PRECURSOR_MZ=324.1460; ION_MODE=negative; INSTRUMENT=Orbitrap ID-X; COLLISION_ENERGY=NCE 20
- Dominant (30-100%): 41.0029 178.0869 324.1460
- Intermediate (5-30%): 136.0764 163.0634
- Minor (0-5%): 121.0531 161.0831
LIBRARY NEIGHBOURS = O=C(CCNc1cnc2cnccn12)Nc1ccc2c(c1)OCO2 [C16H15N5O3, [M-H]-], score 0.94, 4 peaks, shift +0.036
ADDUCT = [M-H]-
FORMULA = C17H19N5O2
FRAGMENTS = 178.0869 C10H12NO2-, 161.0831 C8H9N4-, 136.0764 C8H10NO-, 41.0029 C2HO-
GROUPS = amide, methoxy, benzene ring, imidazole
NAME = 3-({IMIDAZO[1,2-A]PYRAZIN-3-YL}AMINO)-N-(4-METHOXY-2-METHYLPHENYL)PROPANAMIDE
SMILES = COc1ccc(NC(=O)CCNc2cnc3cnccn23)c(C)c1
